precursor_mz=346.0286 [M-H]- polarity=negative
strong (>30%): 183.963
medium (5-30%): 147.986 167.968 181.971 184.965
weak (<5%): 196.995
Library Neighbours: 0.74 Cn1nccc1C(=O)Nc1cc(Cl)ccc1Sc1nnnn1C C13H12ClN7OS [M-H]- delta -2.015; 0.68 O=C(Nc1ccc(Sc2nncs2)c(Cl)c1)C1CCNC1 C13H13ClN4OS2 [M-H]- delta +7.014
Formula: C13H10ClN7OS
Fragments: 183.963 C7H3ClNOS-, 167.968 C7H3ClNS-, 147.986 C7H2NOS-
Groups: amide, benzene ring, aryl chloride
Smiles: Cn1nnnc1Sc1ccc(Cl)cc1NC(=O)c1cnccn1
Instrument: Bruker timsTOF Pro 2
Collision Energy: 40 eV
Ccs: 183.8
